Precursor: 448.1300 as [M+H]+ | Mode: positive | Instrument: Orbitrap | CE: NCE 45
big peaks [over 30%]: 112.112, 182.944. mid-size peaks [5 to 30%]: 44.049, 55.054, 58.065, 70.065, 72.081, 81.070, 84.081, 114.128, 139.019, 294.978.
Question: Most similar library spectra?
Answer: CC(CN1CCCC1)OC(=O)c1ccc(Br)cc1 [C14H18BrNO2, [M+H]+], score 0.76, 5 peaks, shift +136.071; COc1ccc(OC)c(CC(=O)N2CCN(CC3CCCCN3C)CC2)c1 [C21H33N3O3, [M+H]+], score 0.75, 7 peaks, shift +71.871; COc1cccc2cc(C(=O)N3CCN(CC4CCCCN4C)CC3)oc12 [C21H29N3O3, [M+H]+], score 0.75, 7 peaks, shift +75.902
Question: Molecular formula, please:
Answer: C23H27BrFNO2
Question: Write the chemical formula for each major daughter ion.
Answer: 182.944 C7H4BrO+, 112.112 C7H14N+, 58.065 C3H8N+, 55.054 C4H7+, 44.049 C2H6N+
Question: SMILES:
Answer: C=CCN(C)CCCCCCOc1ccc(C(=O)c2ccc(Br)cc2)c(F)c1
Question: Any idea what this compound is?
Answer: Ro 48-8071
